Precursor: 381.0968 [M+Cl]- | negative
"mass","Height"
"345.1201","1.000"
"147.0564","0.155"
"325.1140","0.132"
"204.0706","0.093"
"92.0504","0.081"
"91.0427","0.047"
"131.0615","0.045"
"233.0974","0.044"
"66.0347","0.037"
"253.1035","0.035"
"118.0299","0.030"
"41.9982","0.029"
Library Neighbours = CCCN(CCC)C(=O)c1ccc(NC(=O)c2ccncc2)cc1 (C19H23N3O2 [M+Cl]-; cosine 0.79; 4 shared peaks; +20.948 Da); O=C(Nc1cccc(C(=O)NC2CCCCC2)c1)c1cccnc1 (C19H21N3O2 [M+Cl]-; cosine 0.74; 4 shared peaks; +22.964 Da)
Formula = C14H20F2N4O2S
Neutral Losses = ClH (hydrogen chloride) to 345.1201
Smiles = CN=S(=O)(c1ccc(NC(=O)N2CCC(F)(F)C2)cc1)N(C)C
Instrument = Orbitrap ID-X, MSn scans merged into one pseudo-MS2
Collision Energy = merged NCE 15/20/40/60
